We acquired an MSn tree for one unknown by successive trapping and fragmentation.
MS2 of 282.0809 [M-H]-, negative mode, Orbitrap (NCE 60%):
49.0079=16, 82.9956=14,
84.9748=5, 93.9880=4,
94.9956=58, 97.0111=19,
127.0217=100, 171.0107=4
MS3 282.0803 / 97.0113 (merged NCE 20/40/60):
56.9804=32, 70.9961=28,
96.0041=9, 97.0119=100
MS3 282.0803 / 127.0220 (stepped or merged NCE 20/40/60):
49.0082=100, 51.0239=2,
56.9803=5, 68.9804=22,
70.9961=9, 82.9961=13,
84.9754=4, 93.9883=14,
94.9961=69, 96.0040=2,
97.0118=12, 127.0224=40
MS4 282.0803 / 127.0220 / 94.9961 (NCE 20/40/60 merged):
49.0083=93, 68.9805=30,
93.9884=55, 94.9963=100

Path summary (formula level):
C13H16NO4S-, minus C8H11NO4 gives C5H5S-
C13H16NO4S-, minus C7H9NO3 gives C6H7OS-, minus CH4O gives C5H3S-
Question: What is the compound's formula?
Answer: C13H17NO4S
Question: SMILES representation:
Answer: C1C(C(=O)O)CCCN1C(=O)c1sccc1COC
